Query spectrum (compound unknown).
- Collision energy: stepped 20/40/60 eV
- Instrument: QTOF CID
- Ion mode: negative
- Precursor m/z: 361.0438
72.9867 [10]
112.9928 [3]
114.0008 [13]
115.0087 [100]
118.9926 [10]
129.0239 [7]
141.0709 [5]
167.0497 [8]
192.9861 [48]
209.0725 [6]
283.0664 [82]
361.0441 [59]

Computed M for [M-H]-: 361.0438 + 1.0073 = 362.0511
Within 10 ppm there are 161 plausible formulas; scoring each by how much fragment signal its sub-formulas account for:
C15H11F5N2OS -0.4 ppm, 100%
C15H20ClO4PS +0.6 ppm, 100%
C15H14N4O3S2 +1.0 ppm, 100%
Candidate C15H14N4O3S2 preferred (+1.0 ppm, RDBE 11); candidates such as C15H11F5N2OS achieve the same coverage only with more heteroatom kinds.
Product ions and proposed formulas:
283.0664 C14H11N4OS-, loss of CH2O2S
192.9861 C3H5N4O2S2-, loss of C12H8O
141.0709 C11H9-, loss of C4H4N4O3S2
129.0239 C3H5N4S-, loss of C12H8O3S
115.0087 C2H3N4S-, loss of C13H10O3S
112.9928 C2HN4S-, loss of C13H12O3S
The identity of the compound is CS(=O)(=O)Nc1nnc(NC(=O)Cc2ccc3ccccc3c2)s1, formula C15H14N4O3S2.
